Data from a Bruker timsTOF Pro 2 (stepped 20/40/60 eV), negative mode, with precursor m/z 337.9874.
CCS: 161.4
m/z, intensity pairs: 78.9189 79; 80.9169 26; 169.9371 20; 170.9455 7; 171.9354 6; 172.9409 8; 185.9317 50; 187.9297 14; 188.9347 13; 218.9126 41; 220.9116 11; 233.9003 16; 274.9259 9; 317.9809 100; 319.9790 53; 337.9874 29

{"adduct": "[M-H]-", "formula": "C11H15BrFNO3S", "smiles": "CC(C)C(CO)NS(=O)(=O)c1cc(Br)ccc1F"}
